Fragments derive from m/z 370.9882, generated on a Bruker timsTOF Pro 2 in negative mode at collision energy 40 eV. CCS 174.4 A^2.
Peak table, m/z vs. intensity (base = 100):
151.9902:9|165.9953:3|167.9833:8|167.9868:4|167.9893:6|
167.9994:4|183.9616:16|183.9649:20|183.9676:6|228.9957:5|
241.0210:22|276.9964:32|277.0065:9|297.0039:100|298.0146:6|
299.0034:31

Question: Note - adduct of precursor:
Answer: [M-H]-
Question: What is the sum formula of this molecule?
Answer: C15H8ClF3N2O2S
Question: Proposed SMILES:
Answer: Fc1c(F)ccc(NC(=O)CSc2nc3cc(Cl)ccc3o2)c1F
